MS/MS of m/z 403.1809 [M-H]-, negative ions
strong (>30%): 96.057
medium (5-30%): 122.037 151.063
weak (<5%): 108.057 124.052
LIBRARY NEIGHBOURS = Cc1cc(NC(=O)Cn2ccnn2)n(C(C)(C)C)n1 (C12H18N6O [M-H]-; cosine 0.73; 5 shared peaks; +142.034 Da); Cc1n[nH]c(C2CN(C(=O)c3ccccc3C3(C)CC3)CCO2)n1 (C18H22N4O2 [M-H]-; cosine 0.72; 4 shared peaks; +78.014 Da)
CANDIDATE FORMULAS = C20H28N4O3S (-0.1 ppm), C10H26F2N10O3S (+0.9 ppm), C18H35Cl2FO4 (-3.6 ppm); 117 CHNOPSFCl formulas within 10 ppm
FORMULA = C20H28N4O3S
FRAGMENTS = 151.063 C6H7N4O-; 122.037 C5H4N3O-; 96.057 C4H6N3-
SMILES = Cc1cccc(C(C)(C)NCC(=O)Nc2cc(C)nn2C2CCS(=O)(=O)C2)c1
INSTRUMENT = Bruker timsTOF Pro 2
COLLISION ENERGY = 60 eV
CCS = 208.3
